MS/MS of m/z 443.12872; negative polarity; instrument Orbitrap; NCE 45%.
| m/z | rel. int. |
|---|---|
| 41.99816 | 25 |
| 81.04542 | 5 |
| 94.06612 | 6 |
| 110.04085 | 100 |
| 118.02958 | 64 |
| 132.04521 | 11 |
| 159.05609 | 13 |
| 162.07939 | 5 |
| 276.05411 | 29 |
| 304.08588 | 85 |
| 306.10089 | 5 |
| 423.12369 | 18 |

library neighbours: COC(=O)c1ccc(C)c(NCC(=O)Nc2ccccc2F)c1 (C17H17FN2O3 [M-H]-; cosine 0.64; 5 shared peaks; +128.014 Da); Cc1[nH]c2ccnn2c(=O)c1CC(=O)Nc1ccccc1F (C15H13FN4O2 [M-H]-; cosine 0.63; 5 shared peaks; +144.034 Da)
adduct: [M-H]-
neutral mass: 444.1364
formula: C22H22ClFN4O3
fragments: 304.08588 C15H15ClN3O2-; 276.05411 C13H11ClN3O2-; 118.02958 C7H4NO-; 110.04085 C6H5FN-; 41.99816 CNO-
diagnostic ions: 41.99816 = cyanate
smiles: O=C(CN1CCC2(CC1)NC(=O)N(Cc1ccc(Cl)cc1)C2=O)Nc1ccccc1F
